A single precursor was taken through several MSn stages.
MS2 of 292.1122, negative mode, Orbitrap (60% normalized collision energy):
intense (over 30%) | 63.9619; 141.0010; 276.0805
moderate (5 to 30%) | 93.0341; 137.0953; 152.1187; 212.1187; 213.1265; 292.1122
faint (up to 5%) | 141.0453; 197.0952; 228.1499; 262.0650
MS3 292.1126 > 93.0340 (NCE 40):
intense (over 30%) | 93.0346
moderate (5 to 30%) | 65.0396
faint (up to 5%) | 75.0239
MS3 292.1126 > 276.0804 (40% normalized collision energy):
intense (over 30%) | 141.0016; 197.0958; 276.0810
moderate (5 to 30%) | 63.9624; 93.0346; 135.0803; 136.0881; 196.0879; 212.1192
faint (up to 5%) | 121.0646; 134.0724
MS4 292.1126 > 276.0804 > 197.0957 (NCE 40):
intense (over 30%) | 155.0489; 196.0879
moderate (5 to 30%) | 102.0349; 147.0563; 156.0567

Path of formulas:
C14H18N3O2S- -(CH4)-> C13H14N3O2S-
What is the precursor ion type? [M-H]-. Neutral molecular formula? C14H19N3O2S. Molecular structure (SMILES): O=S(=O)(Nc1cc(C(C)(C)C)nn1C)c1ccccc1.
